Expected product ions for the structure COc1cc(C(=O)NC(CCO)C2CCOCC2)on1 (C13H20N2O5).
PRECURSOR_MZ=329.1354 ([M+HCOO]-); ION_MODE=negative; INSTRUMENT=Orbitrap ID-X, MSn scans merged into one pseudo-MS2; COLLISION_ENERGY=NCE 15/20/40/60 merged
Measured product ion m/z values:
[41.9984: 127 | 44.0140: 68 | 44.9978: 49 | 65.9984: 1000 | 98.0249: 72 | 109.0659: 28 | 110.0611: 34 | 139.0766: 168 | 140.0718: 113 | 184.0980: 79 | 283.1299: 632]
